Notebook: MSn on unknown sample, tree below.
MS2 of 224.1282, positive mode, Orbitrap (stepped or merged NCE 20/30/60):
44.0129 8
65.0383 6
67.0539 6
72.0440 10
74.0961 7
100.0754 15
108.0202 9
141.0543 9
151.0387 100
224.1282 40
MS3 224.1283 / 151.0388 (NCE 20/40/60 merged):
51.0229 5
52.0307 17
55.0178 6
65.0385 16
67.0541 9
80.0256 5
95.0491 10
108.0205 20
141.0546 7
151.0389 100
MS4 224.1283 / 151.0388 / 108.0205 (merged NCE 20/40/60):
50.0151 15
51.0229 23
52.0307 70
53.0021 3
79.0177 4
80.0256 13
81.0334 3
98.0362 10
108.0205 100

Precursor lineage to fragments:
C12H18NO3+, minus C4H11N gives C8H7O3+, minus C2H3O gives C6H4O2+
1. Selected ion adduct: [M+H]+
2. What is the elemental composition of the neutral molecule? C12H17NO3
3. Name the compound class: Methoxyphenols
4. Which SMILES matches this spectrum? CCN(CC)C(=O)c1ccc(O)c(OC)c1
5. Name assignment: Ethamivan
